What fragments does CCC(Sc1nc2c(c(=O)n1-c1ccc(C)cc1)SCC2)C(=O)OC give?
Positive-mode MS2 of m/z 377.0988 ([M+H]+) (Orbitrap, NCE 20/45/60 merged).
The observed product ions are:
mz=377.0983 int=999
mz=243.0587 int=398
mz=168.0479 int=312
mz=169.9730 int=239
mz=128.0164 int=231
mz=345.0723 int=216
mz=277.0464 int=206
mz=100.0215 int=165
